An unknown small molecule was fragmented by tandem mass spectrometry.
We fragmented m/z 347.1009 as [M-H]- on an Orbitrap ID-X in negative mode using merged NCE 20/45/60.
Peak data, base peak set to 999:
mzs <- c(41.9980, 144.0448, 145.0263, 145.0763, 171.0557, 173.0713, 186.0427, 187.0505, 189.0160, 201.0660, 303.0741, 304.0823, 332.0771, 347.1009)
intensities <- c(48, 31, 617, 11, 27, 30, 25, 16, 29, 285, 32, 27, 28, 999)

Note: [M-H]- assumed; M = 347.1009 + 1.0073 = 348.1082 Da.
Of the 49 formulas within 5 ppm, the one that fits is C18H15F3N2O2 (-1.1 ppm, RDBE 11).
Sub-formulas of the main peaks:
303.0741 C16H10F3N2O-, loss of C2H4O
201.0660 C11H9N2O2-, loss of C7H5F3
145.0263 C7H4F3-, loss of C11H10N2O2
144.0448 C9H6NO-, loss of C9H8F3NO
41.9980 CNO-, loss of C17H14F3NO; cyanate
Q: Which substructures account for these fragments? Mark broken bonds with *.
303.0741 *Cc1cc(NC(=O)c2ccc(C(F)(F)F)cc2)ccc1N(*)C
201.0660 *C(=O)Nc1ccc2c(c1)CCC(=O)N2C
145.0263 *c1ccc(C(F)(F)F)cc1
144.0448 *c1ccc2c(c1)CCC(=O)N2*
Formula C18H15F3N2O2 - structure CN1C(=O)CCc2cc(NC(=O)c3ccc(C(F)(F)F)cc3)ccc21.
